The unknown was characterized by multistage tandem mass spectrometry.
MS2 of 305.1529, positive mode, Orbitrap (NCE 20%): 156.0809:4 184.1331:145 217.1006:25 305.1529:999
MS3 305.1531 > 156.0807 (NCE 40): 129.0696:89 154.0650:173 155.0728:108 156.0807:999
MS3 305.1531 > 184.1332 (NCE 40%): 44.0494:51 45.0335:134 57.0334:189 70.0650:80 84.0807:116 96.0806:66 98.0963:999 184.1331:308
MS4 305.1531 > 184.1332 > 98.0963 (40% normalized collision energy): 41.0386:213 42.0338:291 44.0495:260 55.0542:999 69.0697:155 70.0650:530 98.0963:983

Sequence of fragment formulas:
C13H25N2O4S+ -(C3H7NO2S)-> C10H18NO2+ -(C4H6O2)-> C6H12N+
adduct	[M+H]+
formula	C13H24N2O4S
smiles	C1CC1S(=O)(=O)NC1CCCN(CC2COCCO2)C1
